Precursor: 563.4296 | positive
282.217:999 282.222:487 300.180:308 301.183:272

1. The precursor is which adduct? [2M+H]+
2. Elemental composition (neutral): C15H27N3O2
3. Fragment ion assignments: 282.217 C15H28N3O2+
4. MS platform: Bruker timsTOF Pro 2
5. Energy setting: 20 eV
6. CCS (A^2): 247.1
